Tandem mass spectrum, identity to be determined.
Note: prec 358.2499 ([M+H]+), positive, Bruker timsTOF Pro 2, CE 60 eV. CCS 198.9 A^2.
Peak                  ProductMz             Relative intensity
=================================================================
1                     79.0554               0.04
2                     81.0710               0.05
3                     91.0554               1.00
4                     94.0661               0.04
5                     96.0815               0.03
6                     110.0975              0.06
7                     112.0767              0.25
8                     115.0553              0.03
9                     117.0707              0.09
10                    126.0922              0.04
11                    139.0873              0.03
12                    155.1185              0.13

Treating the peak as [M+H]+ leaves a neutral of 358.2499 - 1.0073 = 357.2426 Da.
Formula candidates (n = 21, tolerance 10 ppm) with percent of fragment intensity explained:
C18H32FN3O3 -0.4 ppm, 93%
C21H31N3O2 +2.8 ppm, 100%
C14H28FN9O +7.1 ppm, 98%
Coverage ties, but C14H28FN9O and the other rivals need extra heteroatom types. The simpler C21H31N3O2 is right (+2.8 ppm; RDBE 8).
Top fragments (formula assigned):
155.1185 C8H15N2O+, loss of C13H17NO
117.0707 C9H9+, loss of C12H23N3O2
112.0767 C6H10NO+, loss of C15H22N2O
110.0975 C7H12N+, loss of C14H20N2O2
91.0554 C7H7+, loss of C14H25N3O2; benzyl/tropylium
Result: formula C21H31N3O2, SMILES NC(=O)CC1CCN(CC(=O)NC(c2ccccc2)C2CCCC2)CC1
